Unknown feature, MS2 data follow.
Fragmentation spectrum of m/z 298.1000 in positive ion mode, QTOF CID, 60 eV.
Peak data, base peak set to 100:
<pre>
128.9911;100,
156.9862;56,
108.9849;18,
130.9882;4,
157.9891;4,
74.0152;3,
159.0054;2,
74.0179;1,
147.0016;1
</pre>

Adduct [M+H]+ -> M = 298.1000 - 1.0073 = 297.0927 Da
Formula: C15H17ClFNO2, -1.6 ppm, RDBE 7 (one of 36 candidates at 10 ppm).
Fragment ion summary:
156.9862 C7H3ClFO+, loss of C8H15NO
128.9911 C6H3ClF+, loss of C9H15NO2
74.0152 C6H2+, loss of C9H16ClFNO2
Everything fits 1-[1-(5-chloro-2-fluorobenzoyl)piperidin-4-yl]cyclopropan-1-ol, C15H17ClFNO2, SMILES O=C(c1cc(Cl)ccc1F)N1CCC(C2(O)CC2)CC1.
